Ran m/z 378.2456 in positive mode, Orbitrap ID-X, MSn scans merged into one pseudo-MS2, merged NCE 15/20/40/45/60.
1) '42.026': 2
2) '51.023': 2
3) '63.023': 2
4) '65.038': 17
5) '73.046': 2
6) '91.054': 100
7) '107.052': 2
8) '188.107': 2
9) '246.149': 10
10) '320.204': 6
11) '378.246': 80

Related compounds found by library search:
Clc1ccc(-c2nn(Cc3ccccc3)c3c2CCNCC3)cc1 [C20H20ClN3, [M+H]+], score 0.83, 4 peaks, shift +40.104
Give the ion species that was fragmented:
[M+H]+
Q: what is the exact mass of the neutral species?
377.2386
From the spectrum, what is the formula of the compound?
C21H35NO3Si
RDBE:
6
Write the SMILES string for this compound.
CC1(C)OC2CN(Cc3ccccc3)C(CO[Si](C)(C)C(C)(C)C)C2O1
